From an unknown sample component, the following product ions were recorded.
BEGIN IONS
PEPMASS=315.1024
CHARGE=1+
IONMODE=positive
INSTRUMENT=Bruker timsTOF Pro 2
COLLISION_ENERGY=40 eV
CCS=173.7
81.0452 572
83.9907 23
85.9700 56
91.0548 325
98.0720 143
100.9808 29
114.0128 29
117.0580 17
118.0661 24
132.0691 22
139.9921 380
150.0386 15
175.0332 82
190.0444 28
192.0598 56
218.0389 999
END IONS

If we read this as [M+H]+, the neutral should be 315.1024 - 1.0073 = 314.0951 Da.
Even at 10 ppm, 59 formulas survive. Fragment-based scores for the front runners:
C14H14N6OS +0.5 ppm, 100%
C9H17F2N4O4P -1.4 ppm, 100%
C11H15FN6O2S -3.2 ppm, 100%
C13H18N2O5S +4.7 ppm, 100%
C12H19N4O2PS -4.8 ppm, 100%
Explained-intensity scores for C14H14N6OS and C13H18N2O5S are indistinguishable; the molecular formula is C14H14N6OS (+0.5 ppm, RDBE 11).
Peak-by-peak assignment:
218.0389 C10H8N3OS+, loss of C4H7N3
192.0598 C9H10N3S+, loss of C5H5N3O
175.0332 C9H7N2S+, loss of C5H8N4O
139.9921 C4H2N3OS+, loss of C10H13N3
98.0720 C4H8N3+, loss of C10H7N3OS
91.0548 C7H7+, loss of C7H8N6OS; benzyl/tropylium
81.0452 C4H5N2+, loss of C10H10N4OS
Compound: O=C(NCc1cc[nH]n1)Nc1nnc(Cc2ccccc2)s1; Formula: C14H14N6OS
